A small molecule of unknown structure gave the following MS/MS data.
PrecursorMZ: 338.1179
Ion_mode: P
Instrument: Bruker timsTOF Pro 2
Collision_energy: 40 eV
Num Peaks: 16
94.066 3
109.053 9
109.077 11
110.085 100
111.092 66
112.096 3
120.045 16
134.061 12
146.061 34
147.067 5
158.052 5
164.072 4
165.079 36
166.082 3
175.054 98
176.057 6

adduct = [M+H]+
formula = C15H19N3O4S
smiles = c1(S(=O)(=O)N2CC(CO)Oc3ccccc32)c(C)nn(C)c1C
